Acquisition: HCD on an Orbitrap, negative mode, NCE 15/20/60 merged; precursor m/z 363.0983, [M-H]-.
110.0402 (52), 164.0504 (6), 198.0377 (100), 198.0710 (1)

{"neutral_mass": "364.1057", "candidate_formulas": "C13H26Cl2O7 (0.0 ppm), C18H18F2N2O2S (-0.4 ppm), C15H19F3N2O3S (-3.5 ppm), C11H25ClN2O7S (-4.2 ppm); 63 CHNOPSFCl formulas within 5 ppm", "formula": "C18H18F2N2O2S", "groups": "amide, thioether, benzene ring, aryl fluoride", "smiles": "O=C(CCSCCC(=O)Nc1cccc(F)c1)Nc1cccc(F)c1"}
